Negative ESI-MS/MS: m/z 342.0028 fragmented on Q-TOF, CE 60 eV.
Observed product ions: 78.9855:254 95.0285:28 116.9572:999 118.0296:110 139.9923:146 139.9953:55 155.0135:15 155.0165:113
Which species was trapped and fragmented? [M-H]-. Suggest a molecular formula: C14H14ClNO3S2. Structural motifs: amide, benzene ring, thiophene, aryl chloride. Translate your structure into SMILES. CC(NC(=O)c1sccc1Cl)c1ccc(S(C)(=O)=O)cc1. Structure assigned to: 3-chloro-N-[1-(4-methanesulfonylphenyl)ethyl]thiophene-2-carboxamide.
